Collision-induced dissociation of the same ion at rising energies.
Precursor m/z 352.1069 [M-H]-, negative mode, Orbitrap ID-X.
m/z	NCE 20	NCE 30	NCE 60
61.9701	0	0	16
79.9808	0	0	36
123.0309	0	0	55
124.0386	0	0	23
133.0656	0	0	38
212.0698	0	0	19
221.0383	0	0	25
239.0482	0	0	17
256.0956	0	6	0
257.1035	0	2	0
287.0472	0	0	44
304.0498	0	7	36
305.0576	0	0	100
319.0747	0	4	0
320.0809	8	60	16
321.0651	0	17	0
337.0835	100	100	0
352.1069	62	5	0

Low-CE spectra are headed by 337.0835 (C13H15N5O4S-); high-CE spectra are headed by 305.0576 (C14H13N2O4S-).
Q: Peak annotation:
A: 337.0835 C13H15N5O4S-; 321.0651 C13H13N4O4S-; 320.0809 C13H14N5O3S-; 305.0576 C14H13N2O4S-; 304.0498 C12H10N5O3S-; 133.0656 C9H9O-; 124.0386 C4H4N4O-; 123.0309 C4H3N4O-
Q: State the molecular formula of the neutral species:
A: C14H19N5O4S
Q: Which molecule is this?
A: Gefapixant
Q: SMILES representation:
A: COc1cc(C(C)C)c(Oc2cnc(N)nc2N)cc1S(N)(=O)=O
